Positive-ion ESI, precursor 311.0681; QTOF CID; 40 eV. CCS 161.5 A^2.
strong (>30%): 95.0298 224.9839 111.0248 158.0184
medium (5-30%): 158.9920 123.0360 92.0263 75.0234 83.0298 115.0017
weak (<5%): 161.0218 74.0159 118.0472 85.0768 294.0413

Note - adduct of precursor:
[M+H]+
What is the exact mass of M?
310.0599
The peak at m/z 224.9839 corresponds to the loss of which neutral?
C4H10N2
So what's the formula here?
C11H13F3N2O3S
What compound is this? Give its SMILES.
C(F)(F)(F)Oc1ccccc1S(=O)(=O)N1CCC(N)C1
